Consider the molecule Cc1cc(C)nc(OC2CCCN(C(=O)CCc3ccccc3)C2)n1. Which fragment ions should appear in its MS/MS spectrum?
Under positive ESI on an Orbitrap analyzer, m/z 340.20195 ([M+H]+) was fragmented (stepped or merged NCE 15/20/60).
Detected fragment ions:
**Strong** 84.08048 [C5H10N+] / 216.13840 [C14H18NO+]
**Medium** 105.06965 [C8H9+] / 340.20168 [C20H26N3O2+]
**Weak** 56.04921 [C3H6N+] / 91.05420 [C7H7+] / 125.07078 [C6H9N2O+]
